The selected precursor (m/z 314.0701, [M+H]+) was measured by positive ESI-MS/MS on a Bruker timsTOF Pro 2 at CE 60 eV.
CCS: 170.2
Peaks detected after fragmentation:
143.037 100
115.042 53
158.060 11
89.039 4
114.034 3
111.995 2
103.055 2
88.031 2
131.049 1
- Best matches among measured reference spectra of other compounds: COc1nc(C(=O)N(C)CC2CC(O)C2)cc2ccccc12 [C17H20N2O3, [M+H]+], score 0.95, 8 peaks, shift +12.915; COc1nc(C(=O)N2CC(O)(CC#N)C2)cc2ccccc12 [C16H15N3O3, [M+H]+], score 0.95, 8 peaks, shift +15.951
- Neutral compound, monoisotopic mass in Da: 313.0618
- Neutral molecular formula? C16H12ClN3O2
- Interpreted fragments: 158.060 C10H8NO+, 115.042 C8H5N+, 114.034 C8H4N+
- SMILES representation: COc1nc(C(=O)Nc2cc(Cl)ccn2)cc2ccccc12
